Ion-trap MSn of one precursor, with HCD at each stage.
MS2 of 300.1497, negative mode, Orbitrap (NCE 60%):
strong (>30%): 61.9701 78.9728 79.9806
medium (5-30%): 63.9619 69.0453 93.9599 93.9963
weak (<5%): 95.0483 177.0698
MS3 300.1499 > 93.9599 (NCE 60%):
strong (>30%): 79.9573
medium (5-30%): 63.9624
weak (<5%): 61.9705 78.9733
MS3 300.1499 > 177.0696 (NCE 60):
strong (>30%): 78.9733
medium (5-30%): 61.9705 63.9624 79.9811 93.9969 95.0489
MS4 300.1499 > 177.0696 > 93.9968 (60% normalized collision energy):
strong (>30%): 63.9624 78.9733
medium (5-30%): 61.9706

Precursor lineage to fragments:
C12H22N5O2S- -(C6H9N3)-> C6H13N2O2S- -(C5H9N)-> CH4NO2S-
ADDUCT: [M-H]-
FORMULA: C12H23N5O2S
SMILES: CCn1c(C)nnc1CN1CCCCC1CS(N)(=O)=O
